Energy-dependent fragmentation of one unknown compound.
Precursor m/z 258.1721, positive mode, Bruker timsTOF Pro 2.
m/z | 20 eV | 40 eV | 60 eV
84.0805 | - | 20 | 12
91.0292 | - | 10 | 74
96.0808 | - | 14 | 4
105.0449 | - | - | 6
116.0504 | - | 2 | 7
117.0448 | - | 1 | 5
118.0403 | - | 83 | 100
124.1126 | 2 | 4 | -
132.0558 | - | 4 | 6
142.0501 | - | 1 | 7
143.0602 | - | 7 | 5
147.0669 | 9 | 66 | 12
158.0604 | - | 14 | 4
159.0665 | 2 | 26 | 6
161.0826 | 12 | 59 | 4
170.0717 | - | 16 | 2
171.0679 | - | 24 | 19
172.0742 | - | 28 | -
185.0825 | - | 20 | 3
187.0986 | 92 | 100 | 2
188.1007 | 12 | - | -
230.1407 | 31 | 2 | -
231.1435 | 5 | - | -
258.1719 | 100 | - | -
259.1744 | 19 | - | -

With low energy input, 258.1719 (C14H20N5+) is the prominent product ion; with high energy input, 118.0403 (C6H4N3+) is.
PRECURSOR_TYPE: [M+H]+. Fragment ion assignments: 230.1407 C12H16N5+, 187.0986 C10H11N4+, 185.0825 C10H9N4+, 172.0742 C9H8N4+, 171.0679 C9H7N4+, 170.0717 C10H8N3+, 161.0826 C8H9N4+, 159.0665 C8H7N4+. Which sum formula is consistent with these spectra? C14H19N5. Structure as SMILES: N#Cc1ccc(N2CCC(N3CCCC3)C2)nc1N.
